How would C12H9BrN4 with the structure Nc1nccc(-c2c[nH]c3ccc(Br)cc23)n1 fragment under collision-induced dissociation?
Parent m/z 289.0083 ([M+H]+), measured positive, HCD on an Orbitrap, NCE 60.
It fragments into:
209.0820: 1.00 / 169.0758: 0.67 / 210.0899: 0.58 / 193.0632: 0.05 / 183.0790: 0.04 / 289.0086: 0.02 / 141.0571: 0.02
